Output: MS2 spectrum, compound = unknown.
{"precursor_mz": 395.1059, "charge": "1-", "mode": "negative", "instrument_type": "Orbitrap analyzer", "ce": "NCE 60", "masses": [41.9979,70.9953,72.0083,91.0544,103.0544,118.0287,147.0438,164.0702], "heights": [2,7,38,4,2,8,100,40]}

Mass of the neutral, [M-H]- basis: 395.1059 + 1.0073 = 396.1132 Da
Of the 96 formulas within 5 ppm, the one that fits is C21H20N2O4S (-3.0 ppm, RDBE 13).
Diagnostic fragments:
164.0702 C9H10NO2-, loss of C12H9NO2S
147.0438 C9H7O2-, loss of C12H12N2O2S
91.0544 C7H7-, loss of C14H12N2O4S
72.0083 C2H2NO2-, loss of C19H17NO2S
Cleavage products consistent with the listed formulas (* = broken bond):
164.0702 *NC(Cc1ccccc1)C(=O)O
147.0438 *C(Cc1ccccc1)C(=O)O
91.0544 *Cc1ccccc1
72.0083 *NC(*)C(=O)O
What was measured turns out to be COc1ccccc1-c1nc(CC(=O)NC(Cc2ccccc2)C(=O)O)cs1, i.e. C21H20N2O4S.
